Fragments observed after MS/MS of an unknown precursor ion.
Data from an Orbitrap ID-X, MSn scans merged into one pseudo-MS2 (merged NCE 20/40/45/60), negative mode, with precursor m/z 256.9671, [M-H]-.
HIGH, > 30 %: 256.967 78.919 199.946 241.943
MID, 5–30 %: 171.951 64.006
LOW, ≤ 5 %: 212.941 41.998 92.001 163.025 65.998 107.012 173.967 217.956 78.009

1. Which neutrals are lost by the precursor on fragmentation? CH3 (a methyl radical) to 241.943
2. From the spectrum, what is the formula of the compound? C7H7BrN4O2
3. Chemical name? 8-Bromotheophylline
4. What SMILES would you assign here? Cn1c(=O)c2[nH]c(Br)nc2n(C)c1=O
